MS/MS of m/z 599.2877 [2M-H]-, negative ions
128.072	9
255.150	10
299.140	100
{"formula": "C17H20N2O3", "precursor_ion": "C34H39N4O6-", "groups": "carboxylic acid; amide; benzene ring; indole; pyrrolidine", "smiles": "CC1(C(=O)O)CCN(C(=O)CCc2c[nH]c3ccccc23)C1", "instrument": "Bruker timsTOF Pro 2", "collision_energy": "20/40/60 eV combined", "ccs": "239.1"}
